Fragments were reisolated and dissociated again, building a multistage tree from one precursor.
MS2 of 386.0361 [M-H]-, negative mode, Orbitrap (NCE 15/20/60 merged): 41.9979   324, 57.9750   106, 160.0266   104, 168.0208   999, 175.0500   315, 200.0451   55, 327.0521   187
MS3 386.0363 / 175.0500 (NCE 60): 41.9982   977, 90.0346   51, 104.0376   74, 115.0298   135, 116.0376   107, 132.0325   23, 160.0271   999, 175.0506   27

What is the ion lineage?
C18H13ClN3O3S-, minus C9H6ClNOS gives C9H7N2O2-
Formula: C18H14ClN3O3S
Smiles: Cc1ccc(C(=O)NC(=S)Nc2ccc3c(c2)C(=O)N(C)C3=O)cc1Cl
